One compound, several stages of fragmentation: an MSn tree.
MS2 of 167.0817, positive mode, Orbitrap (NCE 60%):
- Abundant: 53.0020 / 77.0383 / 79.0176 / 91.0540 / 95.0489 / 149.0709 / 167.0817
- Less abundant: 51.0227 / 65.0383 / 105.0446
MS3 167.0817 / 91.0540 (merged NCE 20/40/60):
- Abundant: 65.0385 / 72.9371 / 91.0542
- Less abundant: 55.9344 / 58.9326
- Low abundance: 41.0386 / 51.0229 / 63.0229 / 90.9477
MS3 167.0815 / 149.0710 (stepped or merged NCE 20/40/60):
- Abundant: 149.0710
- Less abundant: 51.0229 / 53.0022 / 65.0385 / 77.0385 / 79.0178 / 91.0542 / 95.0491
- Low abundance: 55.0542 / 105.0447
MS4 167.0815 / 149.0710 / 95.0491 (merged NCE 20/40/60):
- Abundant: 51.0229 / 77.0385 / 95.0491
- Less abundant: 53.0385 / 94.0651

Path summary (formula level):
C8H11N2O2+, minus H2O gives C8H9N2O+, minus C2H2N2 gives C6H7O+
- Give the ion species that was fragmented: [M+H]+
- Determine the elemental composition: C8H10N2O2
- Annotated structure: O=C(O)c1cc2n(n1)CCCC2
- What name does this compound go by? 4,5,6,7-Tetrahydropyrazolo[1,5-a]pyridine-2-carboxylic acid
